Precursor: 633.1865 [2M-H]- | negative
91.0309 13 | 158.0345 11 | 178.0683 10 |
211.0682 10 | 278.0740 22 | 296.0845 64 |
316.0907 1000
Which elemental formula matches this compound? C16H13F2N3O2. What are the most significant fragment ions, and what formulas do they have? 316.0907 C16H12F2N3O2-, 296.0845 C16H11FN3O2-. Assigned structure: N#Cc1cc(C(=O)N2CC(O)CC2c2cc(F)ccc2F)c[nH]1. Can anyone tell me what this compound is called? 4-[2-(2,5-difluorophenyl)-4-hydroxypyrrolidine-1-carbonyl]-1H-pyrrole-2-carbonitrile. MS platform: Bruker timsTOF Pro 2. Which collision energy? 20/40/60 eV combined. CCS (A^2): 287.2.
